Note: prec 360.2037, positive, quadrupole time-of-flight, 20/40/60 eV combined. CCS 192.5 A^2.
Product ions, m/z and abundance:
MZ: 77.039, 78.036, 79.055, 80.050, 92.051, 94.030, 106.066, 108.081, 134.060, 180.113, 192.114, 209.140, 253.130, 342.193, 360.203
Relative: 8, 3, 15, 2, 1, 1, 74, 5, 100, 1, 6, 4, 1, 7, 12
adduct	[M+H]+
formula	C18H25N5O3
smiles	Cn1nc(C2CC(O)C(CNC(=O)c3cccn3C3CC3)C2)n(C)c1=O
